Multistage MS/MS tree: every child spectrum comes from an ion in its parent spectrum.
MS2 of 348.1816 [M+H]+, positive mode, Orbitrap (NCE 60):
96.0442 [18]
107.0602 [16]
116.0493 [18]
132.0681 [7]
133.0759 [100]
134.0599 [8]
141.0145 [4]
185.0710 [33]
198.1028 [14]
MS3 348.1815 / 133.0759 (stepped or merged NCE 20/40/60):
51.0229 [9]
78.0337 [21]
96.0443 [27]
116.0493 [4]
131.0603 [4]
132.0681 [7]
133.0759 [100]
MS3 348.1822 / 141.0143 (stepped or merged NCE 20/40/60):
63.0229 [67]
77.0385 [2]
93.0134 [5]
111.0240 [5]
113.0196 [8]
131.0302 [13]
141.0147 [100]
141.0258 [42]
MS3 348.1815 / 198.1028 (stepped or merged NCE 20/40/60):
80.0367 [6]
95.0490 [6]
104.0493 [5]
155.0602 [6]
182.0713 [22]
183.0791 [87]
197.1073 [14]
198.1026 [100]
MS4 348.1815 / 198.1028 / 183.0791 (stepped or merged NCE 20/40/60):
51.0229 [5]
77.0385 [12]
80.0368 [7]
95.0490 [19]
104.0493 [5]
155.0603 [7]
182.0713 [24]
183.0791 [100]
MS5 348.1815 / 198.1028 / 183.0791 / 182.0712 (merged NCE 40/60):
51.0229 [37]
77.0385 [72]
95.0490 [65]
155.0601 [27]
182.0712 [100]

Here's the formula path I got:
C20H22N5O+, minus C12H13N3O gives C8H9N2+
C20H22N5O+, minus C8H10N2O gives C12H12N3+, minus CH3 gives C11H9N3+, minus H gives C11H8N3+
Q: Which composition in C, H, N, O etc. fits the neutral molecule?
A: C20H21N5O
Q: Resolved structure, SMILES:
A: CN(C(=O)c1cc(-c2ccccc2)nn1C)C1CN(c2ccccn2)C1
